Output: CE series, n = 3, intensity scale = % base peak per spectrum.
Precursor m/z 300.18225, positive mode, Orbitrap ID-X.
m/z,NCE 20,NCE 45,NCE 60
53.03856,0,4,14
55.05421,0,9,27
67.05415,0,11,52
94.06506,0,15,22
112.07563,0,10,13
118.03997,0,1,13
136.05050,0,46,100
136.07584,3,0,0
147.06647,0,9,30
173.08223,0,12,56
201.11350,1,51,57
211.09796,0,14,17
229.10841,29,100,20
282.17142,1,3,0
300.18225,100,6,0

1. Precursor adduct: [M+H]+
2. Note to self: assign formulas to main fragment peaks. 229.10841 C12H13N4O+, 211.09796 C12H11N4+, 201.11350 C11H13N4+, 173.08223 C9H9N4+, 147.06647 C7H7N4+, 118.03997 C6H4N3+, 112.07563 C6H10NO+, 94.06506 C6H8N+
3. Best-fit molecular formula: C16H21N5O
4. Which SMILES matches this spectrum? O=C(NCC1CC1)C1CCCN(c2ncnc3[nH]ccc23)C1
